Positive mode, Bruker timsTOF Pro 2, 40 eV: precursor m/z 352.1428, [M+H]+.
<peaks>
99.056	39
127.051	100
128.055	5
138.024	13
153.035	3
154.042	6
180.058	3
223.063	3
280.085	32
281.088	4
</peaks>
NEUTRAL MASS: 351.1350
CANDIDATE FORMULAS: C11H25F3N3O2PS (-0.6 ppm), C17H22ClN3O3 (+1.6 ppm), C9H20F3N5O6 (-3.0 ppm); 68 CHNOPSFCl formulas within 10 ppm
FORMULA: C17H22ClN3O3
FRAGMENTS: 280.085 C13H15ClN3O2+; 127.051 C5H7N2O2+; 99.056 C4H7N2O+
RDBE: 8
SMILES: CC1(C)COC(c2cccc(Cl)c2)CN1CCN1C(=O)CNC1=O
